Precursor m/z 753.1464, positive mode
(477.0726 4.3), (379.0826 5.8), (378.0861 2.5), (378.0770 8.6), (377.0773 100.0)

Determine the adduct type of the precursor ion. [2M+H]+. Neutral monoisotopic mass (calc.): 376.0693. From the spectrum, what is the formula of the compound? C18H14F2N2O3S. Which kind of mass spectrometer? Bruker timsTOF Pro 2. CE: 20 eV. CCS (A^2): 274.6.
